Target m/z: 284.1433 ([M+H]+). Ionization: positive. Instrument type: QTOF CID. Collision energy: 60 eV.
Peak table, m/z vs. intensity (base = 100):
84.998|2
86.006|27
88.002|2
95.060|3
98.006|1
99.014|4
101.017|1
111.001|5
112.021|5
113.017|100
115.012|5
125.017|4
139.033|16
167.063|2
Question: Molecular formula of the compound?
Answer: C13H21N3O2S
Question: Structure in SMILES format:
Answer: C1CN(c2nccs2)CCC1NC1(CO)CCOC1
